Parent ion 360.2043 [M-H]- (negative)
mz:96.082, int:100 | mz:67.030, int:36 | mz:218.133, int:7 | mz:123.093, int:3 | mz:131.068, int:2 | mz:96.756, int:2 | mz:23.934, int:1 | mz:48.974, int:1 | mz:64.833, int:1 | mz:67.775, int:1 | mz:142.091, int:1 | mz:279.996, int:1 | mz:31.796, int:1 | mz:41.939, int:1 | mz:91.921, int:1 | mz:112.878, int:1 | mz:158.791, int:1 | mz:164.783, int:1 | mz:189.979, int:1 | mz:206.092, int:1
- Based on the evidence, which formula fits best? C18H27N5O3
- Molecular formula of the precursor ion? C18H26N5O3-
- Write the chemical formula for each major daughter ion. 67.030 C3H3N2-
- Deduced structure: CC(C)Cn1nccc1C(=O)NC1(c2nc(C(C)C)no2)CCOCC1
- Instrument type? Bruker timsTOF Pro 2
- Collision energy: 60 eV
- Collision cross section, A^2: 188.9
